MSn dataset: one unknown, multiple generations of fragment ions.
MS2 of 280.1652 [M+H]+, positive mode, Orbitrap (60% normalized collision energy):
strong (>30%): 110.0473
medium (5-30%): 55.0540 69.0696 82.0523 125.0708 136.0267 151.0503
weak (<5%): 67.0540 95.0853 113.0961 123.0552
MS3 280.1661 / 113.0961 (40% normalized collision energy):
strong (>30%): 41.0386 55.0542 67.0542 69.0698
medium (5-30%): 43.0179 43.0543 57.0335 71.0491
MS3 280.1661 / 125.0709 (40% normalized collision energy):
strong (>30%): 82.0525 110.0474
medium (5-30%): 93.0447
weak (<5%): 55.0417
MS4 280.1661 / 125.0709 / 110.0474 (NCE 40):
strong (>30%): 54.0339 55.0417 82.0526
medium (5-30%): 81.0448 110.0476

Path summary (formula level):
C14H22N3O3+, minus C7H9N3O2 gives C7H13O+
C14H22N3O3+, minus C8H13NO2 gives C6H9N2O+, minus CH3 gives C5H6N2O+
Question: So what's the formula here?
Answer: C14H21N3O3
Question: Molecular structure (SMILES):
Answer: CCC1(NC(=O)Nc2cccnc2OC)CCOCC1
